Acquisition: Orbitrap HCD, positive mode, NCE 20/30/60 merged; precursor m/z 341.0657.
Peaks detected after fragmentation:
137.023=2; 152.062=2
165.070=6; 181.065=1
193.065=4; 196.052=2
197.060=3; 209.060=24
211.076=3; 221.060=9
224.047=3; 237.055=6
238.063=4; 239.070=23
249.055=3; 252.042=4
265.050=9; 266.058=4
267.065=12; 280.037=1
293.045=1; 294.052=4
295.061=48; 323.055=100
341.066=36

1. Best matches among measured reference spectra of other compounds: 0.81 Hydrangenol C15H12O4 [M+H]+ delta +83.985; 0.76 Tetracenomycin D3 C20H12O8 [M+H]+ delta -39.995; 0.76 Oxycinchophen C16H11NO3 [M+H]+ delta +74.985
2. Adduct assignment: [M+H]+
3. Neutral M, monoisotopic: 340.0583
4. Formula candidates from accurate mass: C18H12O7 (+0.4 ppm), C9H14F2N6O2S2 (-1.0 ppm), C11H18ClFN4OS2 (-3.0 ppm), C11H21Cl2F2O3P (+3.2 ppm), C10H17Cl2F3N2O3 (+4.7 ppm); 57 CHNOPSFCl formulas within 5 ppm
5. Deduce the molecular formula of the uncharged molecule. C18H12O7
6. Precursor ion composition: C18H13O7+
7. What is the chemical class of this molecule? Organoheterocyclic compounds > Benzopyrans > 1-benzopyrans
8. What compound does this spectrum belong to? Austocystin I
9. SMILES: c1(=O)c2c(O)cccc2oc2cc3c(c(OC)c12)C1(O)C=COC1O3
